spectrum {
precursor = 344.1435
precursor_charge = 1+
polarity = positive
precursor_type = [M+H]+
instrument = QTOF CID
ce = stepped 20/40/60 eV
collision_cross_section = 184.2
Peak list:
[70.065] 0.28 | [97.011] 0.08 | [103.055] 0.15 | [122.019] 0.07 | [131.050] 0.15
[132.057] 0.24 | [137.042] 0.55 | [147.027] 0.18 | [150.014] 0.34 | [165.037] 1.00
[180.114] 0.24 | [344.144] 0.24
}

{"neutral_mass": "343.1354", "precursor_ion": "C18H22N3O2S+", "fragments": "180.114 C9H14N3O+, 165.037 C9H9OS+, 147.027 C9H7S+, 137.042 C8H9S+, 70.065 C4H8N+", "diagnostic_ions": "70.065 = pyrrolinium (proline/pyrrolidine immonium)", "formula": "C18H21N3O2S", "rdbe": "10", "groups": "amide; pyrrolidine; thiophene", "name": "5-cyclopropyl-3-{1-[2-(5-methylthiophen-2-yl)cyclopropanecarbonyl]pyrrolidin-2-yl}-1,2,4-oxadiazole", "smiles": "Cc1ccc(C2CC2C(=O)N2CCCC2c2noc(C3CC3)n2)s1"}
